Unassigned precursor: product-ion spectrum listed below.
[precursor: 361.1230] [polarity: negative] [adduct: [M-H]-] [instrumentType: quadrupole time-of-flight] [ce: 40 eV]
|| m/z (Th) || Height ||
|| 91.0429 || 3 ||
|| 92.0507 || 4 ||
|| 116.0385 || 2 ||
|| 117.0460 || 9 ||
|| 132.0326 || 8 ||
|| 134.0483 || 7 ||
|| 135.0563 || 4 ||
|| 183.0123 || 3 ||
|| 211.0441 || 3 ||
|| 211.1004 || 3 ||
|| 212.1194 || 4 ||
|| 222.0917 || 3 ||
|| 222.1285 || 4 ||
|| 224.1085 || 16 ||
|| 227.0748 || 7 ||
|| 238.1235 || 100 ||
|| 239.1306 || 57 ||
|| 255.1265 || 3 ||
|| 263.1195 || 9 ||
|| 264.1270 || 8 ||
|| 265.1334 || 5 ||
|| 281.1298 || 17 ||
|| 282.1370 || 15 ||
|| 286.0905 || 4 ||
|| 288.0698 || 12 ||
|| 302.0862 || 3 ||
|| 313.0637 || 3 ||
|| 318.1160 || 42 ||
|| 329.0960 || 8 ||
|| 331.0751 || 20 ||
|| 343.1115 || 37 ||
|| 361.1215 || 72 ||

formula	C18H22N2O4S
groups	amide; methoxy; aniline nitrogen; sulfonamide; benzene ring
smiles	COc1cc(C)c(C(C)C)cc1S(=O)(=O)Nc1ccccc1C(N)=O
name	2-[2-methoxy-4-methyl-5-(propan-2-yl)benzenesulfonamido]benzamide
